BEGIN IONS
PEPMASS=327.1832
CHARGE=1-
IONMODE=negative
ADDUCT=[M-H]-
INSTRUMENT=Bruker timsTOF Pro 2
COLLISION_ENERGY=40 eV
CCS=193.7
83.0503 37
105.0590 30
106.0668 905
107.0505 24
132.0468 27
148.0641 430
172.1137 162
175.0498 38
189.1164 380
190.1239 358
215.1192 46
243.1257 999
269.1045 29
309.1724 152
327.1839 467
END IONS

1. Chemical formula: C18H24N4O2
2. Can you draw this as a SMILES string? Cc1cc(C(=O)NCc2ccnn2C)ccc1NC(=O)CC(C)C
